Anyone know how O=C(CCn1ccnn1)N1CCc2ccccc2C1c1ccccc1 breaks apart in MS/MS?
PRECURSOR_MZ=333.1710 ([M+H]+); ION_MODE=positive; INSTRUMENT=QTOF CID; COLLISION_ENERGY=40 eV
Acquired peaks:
193.1014	100 <C15H13+>
115.0545	69 <C9H7+>
178.0779	66 <C14H10+>
130.0654	23 <C9H8N+>
91.0546	22 <C7H7+>
264.1385	19 <C18H18NO+>
158.0969	17 <C11H12N+>
234.1281	12 <C17H16N+>
CCS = 182.5
